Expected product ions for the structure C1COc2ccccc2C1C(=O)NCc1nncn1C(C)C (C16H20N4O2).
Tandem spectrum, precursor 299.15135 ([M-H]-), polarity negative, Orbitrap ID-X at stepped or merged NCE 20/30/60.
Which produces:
over 30% | 97.05142 133.06529 299.15082
5 to 30% | 41.99808 159.04453 257.10359
up to 5% | 68.02486 83.06101 117.03386 131.04980
